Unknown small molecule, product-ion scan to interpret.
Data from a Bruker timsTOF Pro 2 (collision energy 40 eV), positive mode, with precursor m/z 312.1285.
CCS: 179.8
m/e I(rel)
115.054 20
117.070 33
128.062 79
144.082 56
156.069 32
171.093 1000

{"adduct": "[M+H-CH3OH]+", "formula": "C17H21N5OS", "smiles": "COC(C)(C)c1nsc(NCc2ccc(-n3cccn3)cc2C)n1"}
